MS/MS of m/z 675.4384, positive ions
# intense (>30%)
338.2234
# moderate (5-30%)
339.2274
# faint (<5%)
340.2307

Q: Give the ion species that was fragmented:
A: [2M+H]+
Q: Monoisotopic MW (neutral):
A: 337.2154
Q: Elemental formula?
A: C21H27N3O
Q: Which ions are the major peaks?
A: 338.2234 C21H28N3O+
Q: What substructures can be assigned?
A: amide, benzene ring, pyrrolidine, pyrazole
Q: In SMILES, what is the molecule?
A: Cn1cc(CC(=O)N2CCCC2CC2CCCc3ccccc32)cn1
Q: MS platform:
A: Bruker timsTOF Pro 2
Q: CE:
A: 40 eV
Q: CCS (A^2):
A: 260.2
